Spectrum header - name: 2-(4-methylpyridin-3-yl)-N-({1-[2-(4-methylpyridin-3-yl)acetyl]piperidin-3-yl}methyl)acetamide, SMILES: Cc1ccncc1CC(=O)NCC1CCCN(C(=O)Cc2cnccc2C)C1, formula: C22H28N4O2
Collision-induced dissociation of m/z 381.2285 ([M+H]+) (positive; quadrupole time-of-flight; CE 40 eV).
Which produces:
98.0968 11 C6H12N+
106.0659 14 C7H8N+
115.1230 35 C6H15N2+
134.0604 100 C8H8NO+
248.1766 20 C14H22N3O+
363.2222 3 C22H27N4O+
381.2283 18 C22H29N4O2+
Ion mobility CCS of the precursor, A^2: 186.9
